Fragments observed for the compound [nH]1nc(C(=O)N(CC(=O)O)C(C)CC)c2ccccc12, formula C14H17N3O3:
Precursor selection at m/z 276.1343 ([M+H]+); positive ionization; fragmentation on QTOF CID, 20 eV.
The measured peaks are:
	132.103	0.06
	145.040	1.00
	163.051	0.07
	174.067	0.25
	202.062	0.09
	220.072	0.29
Collision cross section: 161.3
